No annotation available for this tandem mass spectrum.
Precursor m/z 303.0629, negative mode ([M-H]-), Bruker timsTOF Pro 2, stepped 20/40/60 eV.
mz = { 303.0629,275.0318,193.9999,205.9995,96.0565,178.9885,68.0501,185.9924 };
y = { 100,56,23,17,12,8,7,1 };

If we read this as [M-H]-, the neutral should be 303.0629 + 1.0073 = 304.0702 Da.
formula_candidates=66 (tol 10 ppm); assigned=C12H12ClF3N4; error=-0.3 ppm; rdbe=7
Which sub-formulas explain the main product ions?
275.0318 C10H7ClF3N4-, loss of ethylene (C2H4)
205.9995 C8H4ClF3N-, loss of C4H7N3
193.9999 C7H4ClF3N-, loss of C5H7N3
178.9885 C7H3ClF3-, loss of C5H8N4
96.0565 C4H6N3-, loss of C8H5ClF3N
The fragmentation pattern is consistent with c1c(NCc2cnnn2CC)ccc(Cl)c1C(F)(F)F, formula C12H12ClF3N4.
